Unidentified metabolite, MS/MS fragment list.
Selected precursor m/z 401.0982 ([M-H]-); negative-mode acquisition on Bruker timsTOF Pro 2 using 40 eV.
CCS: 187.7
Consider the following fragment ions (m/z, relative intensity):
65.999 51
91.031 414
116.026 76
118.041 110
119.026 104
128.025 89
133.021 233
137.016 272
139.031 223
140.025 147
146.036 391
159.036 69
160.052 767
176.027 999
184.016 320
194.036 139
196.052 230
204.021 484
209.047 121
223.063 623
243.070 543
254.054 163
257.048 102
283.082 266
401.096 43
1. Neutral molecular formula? C18H13F3N6O2
2. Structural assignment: N#Cc1ccc(C(=O)N2CCC(c3nc(-c4cccnc4)no3)(C(F)(F)F)C2)[nH]1
